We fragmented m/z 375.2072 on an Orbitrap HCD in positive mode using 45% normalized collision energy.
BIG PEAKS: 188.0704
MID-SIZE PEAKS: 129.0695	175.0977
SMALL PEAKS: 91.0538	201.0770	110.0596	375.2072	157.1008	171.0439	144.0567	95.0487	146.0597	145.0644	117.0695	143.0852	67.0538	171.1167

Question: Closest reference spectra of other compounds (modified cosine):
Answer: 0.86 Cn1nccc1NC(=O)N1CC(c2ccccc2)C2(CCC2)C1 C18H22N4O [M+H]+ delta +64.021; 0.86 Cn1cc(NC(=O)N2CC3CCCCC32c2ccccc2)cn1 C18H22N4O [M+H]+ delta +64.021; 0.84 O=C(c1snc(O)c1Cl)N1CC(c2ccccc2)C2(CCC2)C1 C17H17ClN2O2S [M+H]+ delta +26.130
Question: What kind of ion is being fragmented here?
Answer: [M+H]+
Question: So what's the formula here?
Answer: C24H26N2O2
Question: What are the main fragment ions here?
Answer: 201.0770 C12H11NO2+, 188.0704 C11H10NO2+, 129.0695 C10H9+, 91.0538 C7H7+
Question: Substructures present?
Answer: amide, lactam, benzene ring, pyrrolidine
Question: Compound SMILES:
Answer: O=C1CCCc2cc(C(=O)N3CC(c4ccccc4)C4CCCC43)ccc2N1
